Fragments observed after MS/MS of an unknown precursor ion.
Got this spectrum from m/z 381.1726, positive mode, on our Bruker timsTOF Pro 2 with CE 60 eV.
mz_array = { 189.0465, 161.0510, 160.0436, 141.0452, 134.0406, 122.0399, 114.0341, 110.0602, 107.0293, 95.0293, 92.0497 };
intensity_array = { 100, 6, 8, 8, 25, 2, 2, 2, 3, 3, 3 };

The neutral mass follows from [M+H]+ as 381.1726 - 1.0073 = 380.1653 Da.
formula_candidates=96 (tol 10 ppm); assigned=C21H21FN4O2; error=+1.2 ppm; rdbe=13
Fragment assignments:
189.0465 C10H6FN2O+, loss of C11H16N2O
161.0510 C9H6FN2+, loss of C12H16N2O2
160.0436 C9H5FN2+, loss of C12H17N2O2
141.0452 C9H5N2+, loss of C12H17FN2O2
Confirmed: Cc1cccnc1OC1CCN(C(=O)c2ccn(-c3ccccc3F)n2)CC1 (C21H21FN4O2).
